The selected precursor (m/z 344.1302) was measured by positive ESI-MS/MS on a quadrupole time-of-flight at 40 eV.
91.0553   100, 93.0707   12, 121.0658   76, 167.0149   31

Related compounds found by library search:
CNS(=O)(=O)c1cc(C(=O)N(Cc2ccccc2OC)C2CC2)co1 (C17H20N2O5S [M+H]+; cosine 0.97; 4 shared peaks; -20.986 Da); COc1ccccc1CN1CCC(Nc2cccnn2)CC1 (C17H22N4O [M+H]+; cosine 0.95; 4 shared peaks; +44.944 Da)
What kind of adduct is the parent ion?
[M+H]+
Determine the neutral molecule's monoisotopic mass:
343.1220
Assigned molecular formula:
C19H18FNO4
Determine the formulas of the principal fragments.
167.0149 C8H4FO3+
What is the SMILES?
COc1ccccc1CN(C(=O)c1ccc(C(=O)O)cc1F)C1CC1
Name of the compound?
4-{cyclopropyl[(2-methoxyphenyl)methyl]carbamoyl}-3-fluorobenzoic acid
